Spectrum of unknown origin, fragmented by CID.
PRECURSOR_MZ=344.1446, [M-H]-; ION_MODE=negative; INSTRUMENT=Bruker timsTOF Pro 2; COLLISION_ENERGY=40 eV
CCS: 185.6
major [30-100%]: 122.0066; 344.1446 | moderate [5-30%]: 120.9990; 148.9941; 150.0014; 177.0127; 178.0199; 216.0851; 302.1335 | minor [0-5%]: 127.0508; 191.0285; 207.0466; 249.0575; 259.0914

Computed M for [M-H]-: 344.1446 + 1.0073 = 345.1519
formula_candidates=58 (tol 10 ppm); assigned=C18H23N3O2S; error=+2.3 ppm; rdbe=9
Assigned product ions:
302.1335 C16H20N3OS-, loss of ketene (C2H2O)
178.0199 C8H6N2OS-, loss of C10H16NO
177.0127 C8H5N2OS-, loss of C10H17NO
150.0014 C7H4NOS-, loss of C11H18N2O
148.9941 C7H3NOS-, loss of C11H19N2O
122.0066 C6H4NS-, loss of C12H18N2O2
120.9990 C6H3NS-, loss of C12H19N2O2
Hence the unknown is CC(=O)N1CCN(C(=O)c2cc3[nH]ccc3s2)CC12CCCCC2, corresponding to C18H23N3O2S.
